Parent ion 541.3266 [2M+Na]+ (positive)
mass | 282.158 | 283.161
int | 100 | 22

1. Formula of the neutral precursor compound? C15H21N3O
2. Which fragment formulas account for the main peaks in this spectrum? 282.158 C15H21N3NaO+
3. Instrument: Bruker timsTOF Pro 2
4. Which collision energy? 20 eV
5. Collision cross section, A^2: 223.8
